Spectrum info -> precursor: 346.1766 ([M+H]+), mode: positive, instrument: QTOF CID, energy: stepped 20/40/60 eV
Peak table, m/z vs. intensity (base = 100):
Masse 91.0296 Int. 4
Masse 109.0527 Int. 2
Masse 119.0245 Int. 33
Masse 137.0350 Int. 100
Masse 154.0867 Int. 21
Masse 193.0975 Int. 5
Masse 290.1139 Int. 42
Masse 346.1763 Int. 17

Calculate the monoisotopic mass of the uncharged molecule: 345.1689
Precursor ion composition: C18H24N3O4+
Which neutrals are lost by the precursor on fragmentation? C4H8 (butene) to 290.1139
From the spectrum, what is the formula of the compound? C18H23N3O4
SMILES: c1coc(C2CN(C(=O)Nc3ccc(OCC(C)C)nc3)CCO2)c1
